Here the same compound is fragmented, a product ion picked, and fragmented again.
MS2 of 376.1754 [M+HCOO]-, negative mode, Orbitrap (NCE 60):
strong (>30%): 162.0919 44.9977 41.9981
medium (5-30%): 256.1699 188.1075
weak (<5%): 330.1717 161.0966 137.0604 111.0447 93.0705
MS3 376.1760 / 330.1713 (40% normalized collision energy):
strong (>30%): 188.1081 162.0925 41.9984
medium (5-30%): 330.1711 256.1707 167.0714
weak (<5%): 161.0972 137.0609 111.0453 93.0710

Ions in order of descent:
C20H26NO6-, minus CH2O2 gives C19H24NO4-
Formula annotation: C19H25NO4. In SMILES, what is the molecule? CC(C)c1ccccc1C(=O)NC1CCOC2(C1)CC(C(=O)O)C2.
